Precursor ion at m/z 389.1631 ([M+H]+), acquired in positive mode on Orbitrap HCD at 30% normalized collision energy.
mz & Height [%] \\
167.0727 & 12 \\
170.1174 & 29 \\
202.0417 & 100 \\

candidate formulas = C21H25ClN2O3 (+1.2 ppm), C19H21F5N2O (-4.1 ppm), C14H27F2N2O6P (-4.3 ppm); 56 CHNOPSFCl formulas within 5 ppm
formula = C21H25ClN2O3
fragments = 202.0417 C12H9ClN+; 170.1174 C9H16NO2+; 167.0727 C12H9N+
class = Benzylethers
smiles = O=C(O)CCCN1CCC(OC(c2ccc(Cl)cc2)c2ccccn2)CC1
name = Bepotastine
